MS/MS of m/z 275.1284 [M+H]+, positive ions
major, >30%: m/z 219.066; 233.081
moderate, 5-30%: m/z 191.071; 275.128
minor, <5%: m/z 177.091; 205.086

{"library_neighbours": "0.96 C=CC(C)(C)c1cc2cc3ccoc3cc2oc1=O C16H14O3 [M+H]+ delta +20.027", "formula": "C16H18O4", "precursor_ion": "C16H19O4+", "class": "Coumarins and derivatives", "name": "Rutacultin", "smiles": "C=CC(C)(C)c1cc2cc(OC)c(OC)cc2oc1=O", "main_family": "Rutaceae", "instrument": "Orbitrap ID-X", "collision_energy": "NCE 30"}
